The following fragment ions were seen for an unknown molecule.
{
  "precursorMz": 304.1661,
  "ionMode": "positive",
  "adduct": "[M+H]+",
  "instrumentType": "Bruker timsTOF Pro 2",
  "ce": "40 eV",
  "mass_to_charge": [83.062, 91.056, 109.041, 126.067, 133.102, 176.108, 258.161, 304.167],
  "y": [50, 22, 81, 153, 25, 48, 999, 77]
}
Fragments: 258.161 C15H20N3O+; 176.108 C11H14NO+; 126.067 C5H8N3O+; 109.041 C5H5N2O+; 83.062 C4H7N2+
Formula: C16H21N3O3
Rdbe: 8
Smiles: Cn1nccc1C(=O)NC1(C(=O)O)C2CC3CC(C2)CC1C3
